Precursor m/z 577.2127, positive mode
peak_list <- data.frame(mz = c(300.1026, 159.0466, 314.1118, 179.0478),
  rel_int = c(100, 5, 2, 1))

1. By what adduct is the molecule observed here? [2M+Na]+
2. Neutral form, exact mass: 277.1114
3. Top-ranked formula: C15H16FNO3
4. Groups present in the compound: amide, alcohol, benzene ring, pyrrolidine, furan
5. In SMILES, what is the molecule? Cc1ccc2oc(C(=O)N3CC(F)CC3CO)cc2c1
6. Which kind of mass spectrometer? Bruker timsTOF Pro 2
7. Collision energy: 60 eV
8. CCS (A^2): 223.3
